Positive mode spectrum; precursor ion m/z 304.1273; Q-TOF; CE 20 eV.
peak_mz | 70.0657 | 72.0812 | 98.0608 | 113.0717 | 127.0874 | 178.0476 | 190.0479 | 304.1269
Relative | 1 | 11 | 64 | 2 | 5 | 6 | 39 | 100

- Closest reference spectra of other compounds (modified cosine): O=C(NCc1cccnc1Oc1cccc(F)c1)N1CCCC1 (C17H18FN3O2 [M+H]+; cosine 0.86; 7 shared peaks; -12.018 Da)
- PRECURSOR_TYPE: [M+H]+
- Candidate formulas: C13H16F3N3O2 (+1.9 ppm), C12H21ClF3NO2 (-4.2 ppm), C11H15F6N3 (+9.9 ppm); 33 CHNOPSFCl formulas within 10 ppm
- What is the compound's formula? C13H16F3N3O2
- Note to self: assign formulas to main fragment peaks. 190.0479 C8H7F3NO+; 98.0608 C5H8NO+; 72.0812 C4H10N+
- Best-matching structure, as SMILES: O=C(NCc1cccnc1OCC(F)(F)F)N1CCCC1
